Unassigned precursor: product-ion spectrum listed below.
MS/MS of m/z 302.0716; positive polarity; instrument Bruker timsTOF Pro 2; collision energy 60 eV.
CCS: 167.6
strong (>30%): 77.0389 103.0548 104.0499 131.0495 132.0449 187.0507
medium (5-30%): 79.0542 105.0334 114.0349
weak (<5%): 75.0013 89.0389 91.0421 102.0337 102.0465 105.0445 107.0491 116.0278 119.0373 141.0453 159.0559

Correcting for [M+H]+, the parent compound comes out at 302.0716 - 1.0073 = 301.0643 Da.
formula_candidates=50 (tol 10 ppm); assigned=C13H11N5O2S; error=+3.2 ppm; rdbe=11
Interpretation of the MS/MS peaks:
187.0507 C10H7N2O2+, loss of C3H5N3S
141.0453 C9H5N2+, loss of C4H7N3O2S
116.0278 C3H6N3S+, loss of C10H6N2O2
79.0542 C6H7+, loss of C7H5N5O2S
77.0389 C6H5+, loss of C7H7N5O2S; phenyl
Spectrum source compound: Cc1nnc(NC(=O)c2cc(-c3ccccc3O)n[nH]2)s1, C13H11N5O2S.
